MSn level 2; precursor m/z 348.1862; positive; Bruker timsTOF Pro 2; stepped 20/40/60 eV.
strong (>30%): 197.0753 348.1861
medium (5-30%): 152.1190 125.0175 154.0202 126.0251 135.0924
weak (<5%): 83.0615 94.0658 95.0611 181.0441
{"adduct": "[M+H]+", "formula": "C17H25N5OS", "precursor_ion": "C17H26N5OS+", "groups": "urea; pyrrolidine; pyrazole; thiazole", "smiles": "n1cc(C2CCCN2C(=O)Nc2sc(C)nc2CC(C)C)cn1C", "name": "2-(1-methyl-1H-pyrazol-4-yl)-N-[2-methyl-4-(2-methylpropyl)-1,3-thiazol-5-yl]pyrrolidine-1-carboxamide"}
